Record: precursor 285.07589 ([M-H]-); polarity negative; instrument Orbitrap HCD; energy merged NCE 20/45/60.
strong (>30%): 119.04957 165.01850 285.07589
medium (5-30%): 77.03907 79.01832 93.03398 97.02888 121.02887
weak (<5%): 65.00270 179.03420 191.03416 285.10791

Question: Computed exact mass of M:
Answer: 286.0841
Question: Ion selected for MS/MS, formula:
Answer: C16H13O5-
Question: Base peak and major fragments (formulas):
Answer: 165.01850 C8H5O4-; 121.02887 C7H5O2-; 119.04957 C8H7O-; 79.01832 C5H3O-; 77.03907 C6H5-
Question: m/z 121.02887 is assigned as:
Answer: C7H5O2-
Question: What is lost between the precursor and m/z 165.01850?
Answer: C8H8O
Question: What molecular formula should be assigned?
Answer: C16H14O5
Question: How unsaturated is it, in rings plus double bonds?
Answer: 10
Question: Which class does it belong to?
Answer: Phenylpropanoids and polyketides > Flavonoids
Question: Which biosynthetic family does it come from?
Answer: Shikimates and Phenylpropanoids; Flavonoids; Flavanones
Question: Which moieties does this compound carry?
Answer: ketone, phenol, benzene ring
Question: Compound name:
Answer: Poriol
Question: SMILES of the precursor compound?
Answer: Cc1c(O)cc2c(c1O)C(=O)CC(c1ccc(O)cc1)O2
Question: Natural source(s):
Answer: Pinus morrisonicola
